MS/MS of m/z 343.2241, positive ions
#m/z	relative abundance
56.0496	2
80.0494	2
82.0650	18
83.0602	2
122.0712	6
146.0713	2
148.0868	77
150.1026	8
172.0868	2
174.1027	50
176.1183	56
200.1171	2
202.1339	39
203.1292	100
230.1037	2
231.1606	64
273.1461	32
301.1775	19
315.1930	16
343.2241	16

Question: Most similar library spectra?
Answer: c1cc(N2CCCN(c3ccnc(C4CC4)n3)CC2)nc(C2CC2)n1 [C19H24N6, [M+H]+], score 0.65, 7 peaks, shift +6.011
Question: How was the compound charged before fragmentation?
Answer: [M+H]+
Question: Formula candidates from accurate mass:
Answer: C18H26N6O (0.0 ppm), C10H30N8O3S (+1.9 ppm), C13H26F4N6 (+3.8 ppm); 13 CHNOPSFCl formulas within 5 ppm
Question: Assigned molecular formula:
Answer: C18H26N6O
Question: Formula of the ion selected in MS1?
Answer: C18H27N6O+
Question: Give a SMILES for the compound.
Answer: n1cnc(N2CCN(Cc3nc(C(C)C)no3)CC2)cc1C1CCC1
Question: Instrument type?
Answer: Orbitrap ID-X
Question: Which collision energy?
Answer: NCE 45
